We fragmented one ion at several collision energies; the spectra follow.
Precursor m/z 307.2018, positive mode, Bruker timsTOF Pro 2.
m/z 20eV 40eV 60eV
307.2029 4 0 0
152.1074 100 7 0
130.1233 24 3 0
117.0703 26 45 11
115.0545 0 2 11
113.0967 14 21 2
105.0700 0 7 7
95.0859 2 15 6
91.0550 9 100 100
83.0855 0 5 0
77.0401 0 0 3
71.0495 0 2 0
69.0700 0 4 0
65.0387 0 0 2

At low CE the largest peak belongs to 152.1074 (C9H14NO+); by high CE, 91.0550 (C7H7+) is largest.
Question: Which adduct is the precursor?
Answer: [M+H]+
Question: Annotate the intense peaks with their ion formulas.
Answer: 152.1074 C9H14NO+, 130.1233 C7H16NO+, 117.0703 C9H9+, 115.0545 C9H7+, 113.0967 C7H13O+, 95.0859 C7H11+, 91.0550 C7H7+
Question: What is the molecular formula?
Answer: C17H26N2O3
Question: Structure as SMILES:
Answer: C(c1ccccc1)C(CO)NC(=O)NC(C)C1CCOCC1
Question: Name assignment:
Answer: 3-[(2S)-1-hydroxy-3-phenylpropan-2-yl]-1-[1-(oxan-4-yl)ethyl]urea
